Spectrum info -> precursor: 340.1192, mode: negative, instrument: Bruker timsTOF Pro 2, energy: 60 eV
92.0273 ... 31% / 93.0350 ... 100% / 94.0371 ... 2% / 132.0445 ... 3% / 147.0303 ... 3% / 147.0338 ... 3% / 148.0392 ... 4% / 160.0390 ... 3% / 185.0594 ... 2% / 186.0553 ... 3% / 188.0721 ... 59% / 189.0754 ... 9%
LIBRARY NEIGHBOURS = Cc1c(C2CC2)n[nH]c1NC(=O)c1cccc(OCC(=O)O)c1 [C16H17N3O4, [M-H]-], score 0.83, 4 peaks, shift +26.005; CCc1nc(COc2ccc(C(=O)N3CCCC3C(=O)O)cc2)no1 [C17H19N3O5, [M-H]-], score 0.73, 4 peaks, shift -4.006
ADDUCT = [M-H]-
FORMULA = C19H19NO5
SMILES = O=C(O)COc1cccc(C(=O)N2CCC(Oc3ccccc3)C2)c1
NAME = 2-{3-[(3R)-3-phenoxypyrrolidine-1-carbonyl]phenoxy}acetic acid
